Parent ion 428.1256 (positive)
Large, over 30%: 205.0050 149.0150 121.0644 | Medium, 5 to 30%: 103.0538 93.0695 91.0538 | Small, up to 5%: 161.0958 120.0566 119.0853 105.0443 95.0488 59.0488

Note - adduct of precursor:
[M+H]+
Best-fit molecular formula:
C23H22ClNO5
Give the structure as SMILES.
c1(CCNC(=O)c2ccc(-c3ccc(Cl)cc3)o2)ccc(OC(C)(C)C(=O)O)cc1
Instrument:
Orbitrap ID-X
Collision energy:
60% (normalized)
